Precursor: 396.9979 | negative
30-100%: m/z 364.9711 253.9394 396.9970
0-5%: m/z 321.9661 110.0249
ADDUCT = [M-H]-
FORMULA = C14H15BrN4O3S
NEUTRAL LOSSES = CH4O (methanol) to 364.9711
SMILES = COC(=O)NCCCC(=O)Nc1nc(-c2ccc(Br)cn2)cs1
NAME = methyl N-(3-{[4-(5-bromopyridin-2-yl)-1,3-thiazol-2-yl]carbamoyl}propyl)carbamate
INSTRUMENT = Bruker timsTOF Pro 2
COLLISION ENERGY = 20 eV
CCS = 187.2
